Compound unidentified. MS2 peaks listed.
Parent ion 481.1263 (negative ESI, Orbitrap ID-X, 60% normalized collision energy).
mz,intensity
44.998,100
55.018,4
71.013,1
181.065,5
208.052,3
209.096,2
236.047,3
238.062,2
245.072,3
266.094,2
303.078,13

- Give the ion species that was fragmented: [M+HCOO]-
- So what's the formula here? C22H25ClO7
- Structure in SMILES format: CCOc1ccc(Cc2cc(C34OCC(CO)(O3)C(O)C(O)C4O)ccc2Cl)cc1
- What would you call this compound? Ertugliflozin
